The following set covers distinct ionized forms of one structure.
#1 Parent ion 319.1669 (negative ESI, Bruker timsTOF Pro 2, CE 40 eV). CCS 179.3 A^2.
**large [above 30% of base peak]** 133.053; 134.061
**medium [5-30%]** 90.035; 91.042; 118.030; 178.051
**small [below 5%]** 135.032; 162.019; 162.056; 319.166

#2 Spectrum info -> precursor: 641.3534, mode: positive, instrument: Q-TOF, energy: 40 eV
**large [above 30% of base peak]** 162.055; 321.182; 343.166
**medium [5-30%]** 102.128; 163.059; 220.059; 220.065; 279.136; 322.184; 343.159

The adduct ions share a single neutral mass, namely 320.1742 from 319.1669 as [M-H]-, 320.1731 from 641.3534 as [2M+H]+.
Best-fit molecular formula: C17H24N2O4
Main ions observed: from the [M-H]- precursor, 178.051 C9H8NO3-; 134.061 C8H8NO-; 133.053 C8H7NO-; 91.042 C6H5N-; 90.035 C6H4N-
Structure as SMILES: CC(=O)Nc1cccc(C(=O)OCC(=O)N(C(C)C)C(C)C)c1
